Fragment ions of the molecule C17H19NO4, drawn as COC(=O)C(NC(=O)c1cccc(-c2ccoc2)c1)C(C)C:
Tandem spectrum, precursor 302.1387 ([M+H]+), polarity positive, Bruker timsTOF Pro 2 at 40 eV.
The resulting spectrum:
* m=171.045;h=1.00
* m=115.055;h=0.98
* m=143.050;h=0.56
